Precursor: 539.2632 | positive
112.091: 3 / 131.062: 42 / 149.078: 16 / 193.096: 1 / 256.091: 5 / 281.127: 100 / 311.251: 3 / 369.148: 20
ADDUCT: [2M+Na]+
FORMULA: C15H18N2O2
SMILES: CC1(C)COCCN1C(=O)c1cccc2[nH]ccc12
INSTRUMENT: Bruker timsTOF Pro 2
COLLISION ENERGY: 60 eV
CCS: 230.1
